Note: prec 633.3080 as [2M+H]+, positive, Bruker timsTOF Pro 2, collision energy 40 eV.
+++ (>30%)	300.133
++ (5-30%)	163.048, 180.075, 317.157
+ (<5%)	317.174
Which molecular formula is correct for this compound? C14H19F3N4O. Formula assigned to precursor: C28H39F6N8O2+. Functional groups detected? amide; primary amine; pyrazole; trifluoromethyl. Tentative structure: O=C(NCc1cc(C(F)(F)F)n(C)n1)C1CC2CC(N)C2C1.
